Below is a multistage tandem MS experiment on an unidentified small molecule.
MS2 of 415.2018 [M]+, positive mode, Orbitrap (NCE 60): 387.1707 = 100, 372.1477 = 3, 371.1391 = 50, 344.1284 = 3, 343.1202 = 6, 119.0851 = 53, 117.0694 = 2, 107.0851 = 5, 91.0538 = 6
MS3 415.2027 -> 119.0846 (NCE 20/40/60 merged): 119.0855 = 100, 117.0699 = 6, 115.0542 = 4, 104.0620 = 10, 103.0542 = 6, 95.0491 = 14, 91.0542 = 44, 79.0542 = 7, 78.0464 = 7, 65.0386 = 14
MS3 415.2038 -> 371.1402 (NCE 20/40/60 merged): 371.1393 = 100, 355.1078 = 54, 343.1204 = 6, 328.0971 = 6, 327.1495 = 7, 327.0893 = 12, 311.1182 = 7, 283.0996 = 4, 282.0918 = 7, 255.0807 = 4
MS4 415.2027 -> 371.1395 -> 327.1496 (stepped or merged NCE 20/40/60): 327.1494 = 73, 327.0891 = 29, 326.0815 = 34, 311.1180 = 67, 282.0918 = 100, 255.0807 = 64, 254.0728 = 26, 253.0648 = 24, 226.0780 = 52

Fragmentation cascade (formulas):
C26H27N2O3+ -(C3H8)-> C23H19N2O3+ -(CO2)-> C22H19N2O+
Formula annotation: C26H27N2O3+. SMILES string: CCOC(=O)c1ccccc1-c1c2ccc(=[N+](C)C)cc-2oc2cc(N(C)C)ccc12. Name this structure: tetramethylrhodamine ethyl ester(1+).
